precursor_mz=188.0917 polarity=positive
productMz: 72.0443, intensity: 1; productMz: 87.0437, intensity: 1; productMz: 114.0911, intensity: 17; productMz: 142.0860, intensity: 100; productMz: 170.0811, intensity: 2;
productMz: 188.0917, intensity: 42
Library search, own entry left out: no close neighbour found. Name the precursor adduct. [M+H]+. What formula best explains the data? C8H13NO4. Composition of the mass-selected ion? C8H14NO4+. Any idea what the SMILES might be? CN(C)C(=O)C1CCC(C(=O)O)O1. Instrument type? Orbitrap ID-X. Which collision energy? NCE 15.
